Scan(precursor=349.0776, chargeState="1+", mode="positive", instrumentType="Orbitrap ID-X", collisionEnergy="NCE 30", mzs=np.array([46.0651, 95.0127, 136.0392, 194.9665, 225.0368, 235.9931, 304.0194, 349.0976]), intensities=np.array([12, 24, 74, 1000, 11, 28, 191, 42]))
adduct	[M+H]+
formula	C17H17ClN2O2S
smiles	CN(C)C(CNC(=O)c1sc2ccccc2c1Cl)c1ccco1
